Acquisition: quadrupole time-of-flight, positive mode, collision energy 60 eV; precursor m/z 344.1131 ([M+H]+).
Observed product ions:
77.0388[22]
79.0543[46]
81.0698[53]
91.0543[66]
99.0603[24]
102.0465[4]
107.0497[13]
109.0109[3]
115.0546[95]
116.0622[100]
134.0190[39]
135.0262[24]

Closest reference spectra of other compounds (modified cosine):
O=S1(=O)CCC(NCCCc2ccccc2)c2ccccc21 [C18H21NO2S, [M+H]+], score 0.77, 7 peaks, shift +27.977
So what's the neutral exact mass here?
343.1054
Formula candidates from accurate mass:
C14H14ClN9 (-0.7 ppm), C16H19F2NO3S (+1.3 ppm), C11H22FN3O4S2 (+6.5 ppm); 73 CHNOPSFCl formulas within 10 ppm
Provide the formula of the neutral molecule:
C16H19F2NO3S
Precursor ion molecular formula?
C16H20F2NO3S+
Rings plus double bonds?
7
Present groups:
amide; sulfone; benzene ring
Annotated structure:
O=C(NC1CCS(=O)(=O)c2ccccc21)C1(C(F)F)CCCC1
